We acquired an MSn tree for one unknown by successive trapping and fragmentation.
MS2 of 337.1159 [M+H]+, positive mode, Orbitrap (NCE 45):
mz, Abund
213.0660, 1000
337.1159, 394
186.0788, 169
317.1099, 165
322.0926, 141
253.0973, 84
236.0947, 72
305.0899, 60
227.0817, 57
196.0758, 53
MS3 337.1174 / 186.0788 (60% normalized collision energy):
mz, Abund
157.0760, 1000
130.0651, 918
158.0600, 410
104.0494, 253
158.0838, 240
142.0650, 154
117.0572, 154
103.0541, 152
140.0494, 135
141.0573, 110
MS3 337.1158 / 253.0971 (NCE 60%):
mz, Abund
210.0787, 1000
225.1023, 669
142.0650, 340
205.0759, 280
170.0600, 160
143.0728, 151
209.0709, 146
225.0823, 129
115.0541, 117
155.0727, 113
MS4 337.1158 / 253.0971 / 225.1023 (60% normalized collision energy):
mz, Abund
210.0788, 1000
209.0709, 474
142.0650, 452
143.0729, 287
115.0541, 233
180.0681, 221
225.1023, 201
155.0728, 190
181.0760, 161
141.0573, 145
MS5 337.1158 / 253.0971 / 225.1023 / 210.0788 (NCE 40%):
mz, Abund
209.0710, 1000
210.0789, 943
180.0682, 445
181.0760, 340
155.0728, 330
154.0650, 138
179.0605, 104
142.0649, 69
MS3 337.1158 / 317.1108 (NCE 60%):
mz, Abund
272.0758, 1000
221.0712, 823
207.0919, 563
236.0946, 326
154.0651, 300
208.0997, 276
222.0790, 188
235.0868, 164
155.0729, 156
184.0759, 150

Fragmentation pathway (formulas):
C17H16F3N2O2+, minus C6H6F3O gives C11H10N2O+
C17H16F3N2O2+, minus C2H3F3 gives C15H13N2O2+, minus CO gives C14H13N2O+, minus CH3 gives C13H10N2O+
C17H16F3N2O2+, minus FH gives C17H15F2N2O2+
Q: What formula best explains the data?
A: C17H15F3N2O2
Q: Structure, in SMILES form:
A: c1ncccc1-c1ccc(OC)c(NC(=O)C2(C(F)(F)F)CC2)c1
